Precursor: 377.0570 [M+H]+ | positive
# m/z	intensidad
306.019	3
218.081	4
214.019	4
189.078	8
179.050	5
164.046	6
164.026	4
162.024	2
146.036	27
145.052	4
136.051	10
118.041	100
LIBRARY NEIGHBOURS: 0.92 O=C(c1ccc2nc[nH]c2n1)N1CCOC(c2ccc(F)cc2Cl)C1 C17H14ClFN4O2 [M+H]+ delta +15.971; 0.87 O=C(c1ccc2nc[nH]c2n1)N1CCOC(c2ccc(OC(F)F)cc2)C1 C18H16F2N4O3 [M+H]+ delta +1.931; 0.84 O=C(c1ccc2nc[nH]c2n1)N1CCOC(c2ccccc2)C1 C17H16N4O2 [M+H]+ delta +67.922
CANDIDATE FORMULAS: C17H14Cl2N4O2 (+0.9 ppm), C12H14ClFN6O3S (-6.2 ppm), C11H11F6N4O2P (-7.1 ppm), C14H18Cl2N4O2S (-8.1 ppm), C12H12Cl2F2N8 (-8.7 ppm); 195 CHNOPSFCl formulas within 10 ppm
FORMULA: C17H14Cl2N4O2
PRECURSOR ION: C17H15Cl2N4O2+
FRAGMENTS: 214.019 C10H10Cl2N+, 189.078 C9H9N4O+, 146.036 C7H4N3O+, 145.052 C7H5N4+, 118.041 C6H4N3+
SMILES: O=C(c1ccc2nc[nH]c2n1)N1CCOC(c2ccc(Cl)c(Cl)c2)C1
NAME: 2-(3,4-dichlorophenyl)-4-{3H-imidazo[4,5-b]pyridine-5-carbonyl}morpholine
INSTRUMENT: Bruker timsTOF Pro 2
COLLISION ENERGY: 40 eV
CCS: 183.0
